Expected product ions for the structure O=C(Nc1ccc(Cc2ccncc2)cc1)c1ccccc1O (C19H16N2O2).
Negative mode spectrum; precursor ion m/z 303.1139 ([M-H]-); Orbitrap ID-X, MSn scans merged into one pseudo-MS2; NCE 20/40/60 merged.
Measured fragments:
183.0925 [100];
303.1137 [53];
93.0344 [48];
78.0348 [23];
122.0610 [5];
65.0396 [4];
104.0506 [4];
209.0719 [3]
